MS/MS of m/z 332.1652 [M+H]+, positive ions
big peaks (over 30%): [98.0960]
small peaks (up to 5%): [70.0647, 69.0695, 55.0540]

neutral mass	331.1579
formula	C15H21N7S
fragments	98.0960 C6H12N+; 70.0647 C4H8N+
smiles	CC(C)c1cc(-c2nn3c(CN4CCCCC4)nnc3s2)n[nH]1
instrument	Orbitrap ID-X
collision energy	NCE 60%
